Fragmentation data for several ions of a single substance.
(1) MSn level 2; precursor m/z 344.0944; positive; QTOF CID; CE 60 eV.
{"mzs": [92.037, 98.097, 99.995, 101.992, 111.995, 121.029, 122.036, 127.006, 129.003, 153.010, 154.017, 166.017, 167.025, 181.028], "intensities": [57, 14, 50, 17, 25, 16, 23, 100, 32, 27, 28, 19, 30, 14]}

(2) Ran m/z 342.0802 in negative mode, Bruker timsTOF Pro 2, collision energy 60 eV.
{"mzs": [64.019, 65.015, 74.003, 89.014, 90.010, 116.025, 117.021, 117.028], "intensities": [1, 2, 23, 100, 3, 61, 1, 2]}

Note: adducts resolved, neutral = 343.0871 from 344.0944 as [M+H]+; 343.0875 from 342.0802 as [M-H]-.
{"formula": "C13H18ClN5O2S", "fragments": "from the [M-H]- precursor, 116.025 C6H2N3-", "smiles": "O=S(=O)(NCc1nnc2ccc(Cl)cn12)N1CCCCCC1"}
